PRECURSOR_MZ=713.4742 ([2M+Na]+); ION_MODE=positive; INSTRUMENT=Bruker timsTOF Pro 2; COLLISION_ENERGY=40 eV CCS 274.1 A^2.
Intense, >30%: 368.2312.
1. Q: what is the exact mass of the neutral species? 345.2416
2. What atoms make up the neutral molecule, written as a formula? C20H31N3O2
3. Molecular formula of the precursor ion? C40H62N6NaO4+
4. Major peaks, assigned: 368.2312 C20H31N3NaO2+
5. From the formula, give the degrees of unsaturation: 7
